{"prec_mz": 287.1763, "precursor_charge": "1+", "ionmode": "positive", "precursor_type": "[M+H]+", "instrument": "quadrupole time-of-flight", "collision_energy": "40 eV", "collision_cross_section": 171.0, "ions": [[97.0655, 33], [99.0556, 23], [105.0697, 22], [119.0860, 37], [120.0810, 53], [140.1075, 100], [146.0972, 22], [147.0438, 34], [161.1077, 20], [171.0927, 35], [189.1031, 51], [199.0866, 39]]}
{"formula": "C17H22N2O2", "name": "4-[2-(1-methylcyclopropyl)acetyl]-3-(3-methylphenyl)piperazin-2-one", "smiles": "Cc1cccc(C2C(=O)NCCN2C(=O)CC2(C)CC2)c1"}
